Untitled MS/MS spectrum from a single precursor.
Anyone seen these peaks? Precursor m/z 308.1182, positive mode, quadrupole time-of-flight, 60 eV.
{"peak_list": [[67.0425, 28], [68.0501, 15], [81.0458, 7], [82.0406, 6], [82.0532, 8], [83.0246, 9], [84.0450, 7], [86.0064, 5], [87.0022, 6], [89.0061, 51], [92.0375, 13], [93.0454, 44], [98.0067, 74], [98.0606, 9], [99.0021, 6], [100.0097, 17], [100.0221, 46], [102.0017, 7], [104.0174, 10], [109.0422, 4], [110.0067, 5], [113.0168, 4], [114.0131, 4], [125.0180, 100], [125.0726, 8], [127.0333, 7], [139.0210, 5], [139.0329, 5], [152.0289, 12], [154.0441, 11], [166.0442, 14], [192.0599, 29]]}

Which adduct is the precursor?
[M+H]+
Which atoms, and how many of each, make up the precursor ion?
C13H18N5O2S+
Exercise: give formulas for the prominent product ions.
192.0599 C9H10N3S+, 125.0180 C5H5N2S+, 93.0454 C5H5N2+
Fragment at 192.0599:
C9H10N3S+
Interpret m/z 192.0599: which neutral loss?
C4H8N2O2
Empirical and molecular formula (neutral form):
C13H17N5O2S
Assigned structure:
COC1CC(c2nc(C)no2)N(c2nc(C3CC3)ns2)C1
What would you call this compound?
5-[(2R,4R)-1-(3-cyclopropyl-1,2,4-thiadiazol-5-yl)-4-methoxypyrrolidin-2-yl]-3-methyl-1,2,4-oxadiazole
